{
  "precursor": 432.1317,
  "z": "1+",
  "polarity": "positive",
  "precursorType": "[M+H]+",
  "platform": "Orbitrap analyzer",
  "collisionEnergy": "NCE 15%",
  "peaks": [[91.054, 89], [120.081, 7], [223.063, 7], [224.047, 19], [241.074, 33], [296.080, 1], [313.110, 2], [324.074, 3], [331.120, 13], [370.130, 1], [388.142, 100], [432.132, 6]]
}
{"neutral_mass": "431.1248", "candidate_formulas": "C13H23ClF5N3O5 (-0.5 ppm), C21H22ClN3O5 (-0.9 ppm), C14H27ClF5N3S2 (-2.5 ppm); 109 CHNOPSFCl formulas within 5 ppm", "formula": "C21H22ClN3O5", "precursor_ion": "C21H23ClN3O5+", "rdbe": "12", "smiles": "O=C(CNC(=O)OCc1ccccc1)NCCN1Cc2cc(Cl)ccc2OCC1=O"}
